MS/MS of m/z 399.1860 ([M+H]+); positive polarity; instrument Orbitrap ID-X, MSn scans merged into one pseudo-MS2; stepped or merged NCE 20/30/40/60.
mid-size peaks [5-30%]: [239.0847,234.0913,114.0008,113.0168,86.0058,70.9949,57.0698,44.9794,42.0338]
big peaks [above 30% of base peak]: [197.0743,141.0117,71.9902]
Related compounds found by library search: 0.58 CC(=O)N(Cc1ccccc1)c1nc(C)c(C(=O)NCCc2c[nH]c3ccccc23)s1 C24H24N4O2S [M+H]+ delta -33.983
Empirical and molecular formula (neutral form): C21H26N4O2S
Fragmentation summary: 239.0847 C11H15N2O2S+; 197.0743 C9H13N2OS+; 141.0117 C5H5N2OS+
RDBE: 11
What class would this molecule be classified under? Indoles and derivatives / Indoles
What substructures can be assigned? amide, benzene ring, indole, thiazole
Propose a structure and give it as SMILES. CC(=O)N(CC(C)C)c1nc(C)c(C(=O)NCCc2c[nH]c3ccccc23)s1
